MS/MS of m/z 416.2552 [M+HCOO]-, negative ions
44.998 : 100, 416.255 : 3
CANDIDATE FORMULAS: C12H31F2N9O2 (+0.3 ppm), C22H33N3O2 (-0.8 ppm), C17H34ClN7 (+1.5 ppm), C17H36F3N3S (-3.3 ppm), C15H30FN9O (+3.4 ppm); 11 CHNOPSFCl formulas within 5 ppm
FORMULA: C22H33N3O2
GROUPS: tertiary amine, urea, benzene ring, piperidine
SMILES: CC(CN1CCCCC1)NC(=O)NC1c2ccccc2CC12CCOCC2
INSTRUMENT: Orbitrap ID-X
COLLISION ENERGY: NCE 15/20/60 merged
